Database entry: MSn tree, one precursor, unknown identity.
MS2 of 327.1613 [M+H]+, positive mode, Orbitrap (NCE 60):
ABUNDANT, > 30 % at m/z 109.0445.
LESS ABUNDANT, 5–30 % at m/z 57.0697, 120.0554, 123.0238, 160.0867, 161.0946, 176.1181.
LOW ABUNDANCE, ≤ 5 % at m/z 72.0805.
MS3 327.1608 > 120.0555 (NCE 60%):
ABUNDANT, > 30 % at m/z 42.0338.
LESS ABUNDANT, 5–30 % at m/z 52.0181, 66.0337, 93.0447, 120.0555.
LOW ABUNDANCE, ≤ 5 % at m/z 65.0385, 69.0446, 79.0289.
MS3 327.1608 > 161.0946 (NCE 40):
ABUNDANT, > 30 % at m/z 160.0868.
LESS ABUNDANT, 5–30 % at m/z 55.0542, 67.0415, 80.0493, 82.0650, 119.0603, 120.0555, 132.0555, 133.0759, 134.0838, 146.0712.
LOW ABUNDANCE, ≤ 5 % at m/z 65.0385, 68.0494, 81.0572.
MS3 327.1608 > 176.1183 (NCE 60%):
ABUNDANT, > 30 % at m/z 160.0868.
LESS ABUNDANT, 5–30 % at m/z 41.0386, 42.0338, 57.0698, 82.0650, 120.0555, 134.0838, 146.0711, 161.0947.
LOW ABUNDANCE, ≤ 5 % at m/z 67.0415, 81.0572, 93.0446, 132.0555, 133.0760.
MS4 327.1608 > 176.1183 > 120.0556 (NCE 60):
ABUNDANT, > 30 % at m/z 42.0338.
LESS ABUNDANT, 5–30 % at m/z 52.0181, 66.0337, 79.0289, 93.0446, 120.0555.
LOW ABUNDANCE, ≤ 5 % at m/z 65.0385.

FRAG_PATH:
C18H20FN4O+ -(C12H14FNO)-> C6H6N3+
C18H20FN4O+ -(C9H9FNO)-> C9H11N3+
C18H20FN4O+ -(C8H6FNO)-> C10H14N3+ -(C4H8)-> C6H6N3+
Q: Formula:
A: C18H19FN4O
Q: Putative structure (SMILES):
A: c1(C(=O)NCc2ccccc2F)ccc2nc(C(C)(C)C)cn2n1
